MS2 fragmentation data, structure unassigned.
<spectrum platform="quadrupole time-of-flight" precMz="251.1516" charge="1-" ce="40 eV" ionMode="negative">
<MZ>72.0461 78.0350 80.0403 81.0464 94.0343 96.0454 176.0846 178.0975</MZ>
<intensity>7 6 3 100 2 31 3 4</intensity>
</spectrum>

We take [M-H]-, so the intact neutral weighs 251.1516 + 1.0073 = 252.1589 Da.
Candidates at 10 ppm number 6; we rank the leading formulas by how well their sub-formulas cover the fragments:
C12H20N4O2 +1.0 ppm, 96%
C9H21FN4O3 -3.5 ppm, 8%
C10H25N2O3P -5.6 ppm, 8%
C11H25ClN2O2 -6.3 ppm, 6%
The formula C12H20N4O2 best accounts for the observed fragments, at +1.0 ppm and RDBE 5.
Formulas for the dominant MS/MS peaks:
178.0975 C9H12N3O-, loss of C3H7NO
96.0454 C5H6NO-, loss of C7H13N3O
81.0464 C4H5N2-, loss of C8H14N2O2
78.0350 C5H4N-, loss of C7H15N3O2
72.0461 C3H6NO-, loss of C9H13N3O
Confirmed: CNC(=O)CC1(O)CCCN(Cc2cc[nH]n2)C1 (C12H20N4O2).
